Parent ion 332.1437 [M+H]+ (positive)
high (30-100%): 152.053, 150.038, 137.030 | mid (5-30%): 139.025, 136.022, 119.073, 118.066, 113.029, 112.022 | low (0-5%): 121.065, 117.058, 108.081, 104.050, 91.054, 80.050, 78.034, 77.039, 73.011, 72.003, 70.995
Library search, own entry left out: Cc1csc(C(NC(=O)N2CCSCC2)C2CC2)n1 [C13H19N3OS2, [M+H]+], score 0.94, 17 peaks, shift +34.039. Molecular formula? C17H21N3O2S. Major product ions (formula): 152.053 C8H10NS+, 150.038 C8H8NS+, 137.030 C7H7NS+, 113.029 C5H7NS+, 112.022 C5H6NS+. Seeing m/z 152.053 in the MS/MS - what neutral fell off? C9H12N2O2. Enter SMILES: Cc1csc(C(NC(=O)NCCc2ccc(O)cc2)C2CC2)n1. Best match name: 3-[cyclopropyl(4-methyl-1,3-thiazol-2-yl)methyl]-1-[2-(4-hydroxyphenyl)ethyl]urea. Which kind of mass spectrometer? Bruker timsTOF Pro 2. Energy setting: 60 eV. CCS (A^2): 172.4.
